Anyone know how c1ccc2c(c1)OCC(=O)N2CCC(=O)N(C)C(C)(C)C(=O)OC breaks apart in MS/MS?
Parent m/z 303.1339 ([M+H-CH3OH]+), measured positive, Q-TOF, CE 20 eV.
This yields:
154.0866 100 C8H12NO2+
126.0917 32 C7H12NO+
204.0661 6 C11H10NO3+
72.0813 3 C4H10N+
303.1346 2 C16H19N2O4+
CCS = 164.9
